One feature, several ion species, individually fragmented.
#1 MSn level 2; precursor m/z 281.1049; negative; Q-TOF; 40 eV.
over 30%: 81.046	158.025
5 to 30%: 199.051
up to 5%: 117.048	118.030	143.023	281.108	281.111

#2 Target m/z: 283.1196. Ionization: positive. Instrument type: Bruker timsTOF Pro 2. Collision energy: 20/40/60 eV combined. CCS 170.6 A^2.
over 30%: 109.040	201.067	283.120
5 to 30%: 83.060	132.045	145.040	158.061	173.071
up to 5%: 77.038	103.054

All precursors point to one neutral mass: 282.1122 from 281.1049 as [M-H]-; 282.1123 from 283.1196 as [M+H]+.
FORMULA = C15H14N4O2
FRAGMENTS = from the [M+H]+ precursor, 201.067 C11H9N2O2+; 173.071 C10H9N2O+; 158.061 C10H8NO+; 109.040 C5H5N2O+; 83.060 C4H7N2+
SMILES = Cc1coc(-c2cccc(NC(=O)c3ccnn3C)c2)n1
